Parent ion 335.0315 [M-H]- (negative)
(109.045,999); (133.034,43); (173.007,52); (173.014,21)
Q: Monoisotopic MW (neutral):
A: 336.0392
Q: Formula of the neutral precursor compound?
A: C12H11F3N2O4S
Q: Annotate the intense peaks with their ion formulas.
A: 109.045 C7H6F-
Q: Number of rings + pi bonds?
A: 7
Q: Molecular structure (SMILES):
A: Cc1cc(S(=O)(=O)Nc2c(OC(F)F)noc2C)ccc1F
Q: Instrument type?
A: Bruker timsTOF Pro 2
Q: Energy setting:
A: 60 eV
Q: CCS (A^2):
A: 171.3
